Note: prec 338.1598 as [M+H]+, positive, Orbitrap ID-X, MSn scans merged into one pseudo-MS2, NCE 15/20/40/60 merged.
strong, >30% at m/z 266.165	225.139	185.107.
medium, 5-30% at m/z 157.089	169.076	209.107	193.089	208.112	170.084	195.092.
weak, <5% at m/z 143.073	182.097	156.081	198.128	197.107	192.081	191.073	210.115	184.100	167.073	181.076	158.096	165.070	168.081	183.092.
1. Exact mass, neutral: 337.1539
2. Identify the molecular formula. C18H19N5O2
3. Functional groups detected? carboxylic acid, benzene ring, pyridine, pyrrolidine
4. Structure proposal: CCc1cc(N2CCC(n3cc(C(=O)O)nn3)C2)c2ccccc2n1
